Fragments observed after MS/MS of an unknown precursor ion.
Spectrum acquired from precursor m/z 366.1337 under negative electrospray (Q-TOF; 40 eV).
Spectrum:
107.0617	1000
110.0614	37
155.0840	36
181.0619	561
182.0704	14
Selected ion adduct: [M+Cl]-. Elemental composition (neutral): C16H21N5O3. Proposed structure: Cc1noc(C(NC(=O)Nc2cnccc2C)C2CCOCC2)n1.
